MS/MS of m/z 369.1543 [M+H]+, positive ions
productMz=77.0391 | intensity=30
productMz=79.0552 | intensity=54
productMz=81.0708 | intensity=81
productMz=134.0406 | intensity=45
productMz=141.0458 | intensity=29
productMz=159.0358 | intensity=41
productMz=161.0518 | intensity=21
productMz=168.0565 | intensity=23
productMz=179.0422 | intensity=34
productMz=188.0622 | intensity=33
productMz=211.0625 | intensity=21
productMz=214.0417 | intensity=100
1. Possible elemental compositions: C17H19F3N4O2 (+2.8 ppm), C17H28ClF2O2P (-3.6 ppm), C16H30Cl2N2OS (+3.9 ppm), C17H27F3OS2 (+4.0 ppm); 86 CHNOPSFCl formulas within 10 ppm
2. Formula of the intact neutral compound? C17H19F3N4O2
3. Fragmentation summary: 188.0622 C10H7FN3+; 81.0708 C6H9+; 77.0391 C6H5+
4. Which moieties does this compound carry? alcohol, urea, benzene ring, pyrazole, trifluoromethyl
5. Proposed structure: CC1(C)C(O)CC1NC(=O)Nc1cnn(-c2ccccc2)c1C(F)(F)F
6. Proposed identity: 3-(3-hydroxy-2,2-dimethylcyclobutyl)-1-[1-phenyl-5-(trifluoromethyl)-1H-pyrazol-4-yl]urea
7. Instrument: Bruker timsTOF Pro 2
8. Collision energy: 60 eV
9. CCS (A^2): 184.1
